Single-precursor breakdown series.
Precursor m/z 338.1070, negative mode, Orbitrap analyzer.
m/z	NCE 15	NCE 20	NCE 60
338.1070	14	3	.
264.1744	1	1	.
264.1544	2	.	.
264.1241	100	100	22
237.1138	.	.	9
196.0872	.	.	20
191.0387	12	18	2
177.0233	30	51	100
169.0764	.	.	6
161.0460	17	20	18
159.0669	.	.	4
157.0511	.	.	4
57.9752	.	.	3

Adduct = [M-H]-
Formula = C17H17N5OS
Smiles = Cc1ccc(C)c(NC(=O)CSc2ncnc3nc(C)ncc23)c1
